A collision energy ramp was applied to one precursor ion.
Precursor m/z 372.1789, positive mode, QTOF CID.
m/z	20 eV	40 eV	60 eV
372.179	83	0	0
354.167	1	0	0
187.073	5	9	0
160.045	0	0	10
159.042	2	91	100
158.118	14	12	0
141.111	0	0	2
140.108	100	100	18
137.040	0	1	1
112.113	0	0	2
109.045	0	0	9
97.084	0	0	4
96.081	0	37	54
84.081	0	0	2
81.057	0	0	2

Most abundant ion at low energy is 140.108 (C8H14NO+); at high energy it is 159.042 (C8H6F3+).
1. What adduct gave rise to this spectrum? [M+H]+
2. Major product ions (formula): 159.042 C8H6F3+; 158.118 C8H16NO2+; 140.108 C8H14NO+; 96.081 C6H10N+
3. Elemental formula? C19H24F3NO3
4. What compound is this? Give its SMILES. CC(Cc1cccc(C(F)(F)F)c1)C(=O)N1CCCC(CCC(=O)O)C1
